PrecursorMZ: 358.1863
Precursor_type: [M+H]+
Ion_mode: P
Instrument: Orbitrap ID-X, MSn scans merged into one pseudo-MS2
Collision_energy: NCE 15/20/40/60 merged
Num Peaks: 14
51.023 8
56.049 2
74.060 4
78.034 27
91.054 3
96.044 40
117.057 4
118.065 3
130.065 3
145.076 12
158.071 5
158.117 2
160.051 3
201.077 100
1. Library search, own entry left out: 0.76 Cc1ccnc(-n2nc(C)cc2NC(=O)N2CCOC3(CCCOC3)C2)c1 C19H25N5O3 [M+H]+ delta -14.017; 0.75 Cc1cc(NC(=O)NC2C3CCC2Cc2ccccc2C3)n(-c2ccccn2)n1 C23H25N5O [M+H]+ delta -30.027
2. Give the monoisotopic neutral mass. 357.1801
3. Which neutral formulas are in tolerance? C10H27N7O5S (-1.2 ppm), C14H28FNO8 (-2.4 ppm), C11H28FN7OS2 (+2.6 ppm), C18H23N5O3 (-3.0 ppm), C10H25ClFN9O2 (-3.8 ppm); 22 CHNOPSFCl formulas within 5 ppm
4. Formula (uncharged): C18H23N5O3
5. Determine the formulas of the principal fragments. 201.077 C10H9N4O+; 158.071 C9H8N3+; 96.044 C5H6NO+; 78.034 C5H4N+; 51.023 C4H3+
6. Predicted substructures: urea; pyridine; morpholine; pyrazole
7. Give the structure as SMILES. Cc1cc(NC(=O)N2CCOC3(CCCOC3)C2)n(-c2ccccn2)n1
